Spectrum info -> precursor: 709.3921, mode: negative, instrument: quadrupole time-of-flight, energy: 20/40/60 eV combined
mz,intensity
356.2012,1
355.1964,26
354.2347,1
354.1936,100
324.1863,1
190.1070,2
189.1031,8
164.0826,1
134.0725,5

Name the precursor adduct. [2M-H]-
Molecular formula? C19H25N5O2
Unsaturation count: 10
SMILES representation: Cc1n[nH]c(C2CCOC2CN(C)C(=O)c2ccc(C3CC3)nc2C)n1
